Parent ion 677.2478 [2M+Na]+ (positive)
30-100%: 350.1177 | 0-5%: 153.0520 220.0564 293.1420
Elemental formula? C16H19F2NO4. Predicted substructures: carboxylic acid, amide, benzene ring, aryl fluoride. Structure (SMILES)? O=C(O)CCN(Cc1ccc(F)c(F)c1)C(=O)C1CCCOC1. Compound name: 3-{N-[(3,4-difluorophenyl)methyl]-1-(oxan-3-yl)formamido}propanoic acid. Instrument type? Bruker timsTOF Pro 2. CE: 40 eV. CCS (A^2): 250.5.
